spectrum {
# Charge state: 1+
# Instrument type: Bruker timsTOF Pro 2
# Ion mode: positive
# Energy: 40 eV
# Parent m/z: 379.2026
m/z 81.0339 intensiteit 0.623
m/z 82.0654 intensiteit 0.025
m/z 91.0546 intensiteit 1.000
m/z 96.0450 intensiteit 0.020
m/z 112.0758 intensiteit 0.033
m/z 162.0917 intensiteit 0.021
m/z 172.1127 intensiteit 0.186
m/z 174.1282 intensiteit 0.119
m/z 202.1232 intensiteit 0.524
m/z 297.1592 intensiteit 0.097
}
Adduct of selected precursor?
[M+H]+
Mass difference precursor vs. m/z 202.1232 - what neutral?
C10H11NO2
Notable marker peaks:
91.0546 = benzyl/tropylium
Which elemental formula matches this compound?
C23H26N2O3
Total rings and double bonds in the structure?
12
Any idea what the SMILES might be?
O=C(C1CCN(Cc2ccccc2)CC1)N(Cc1ccco1)Cc1ccco1
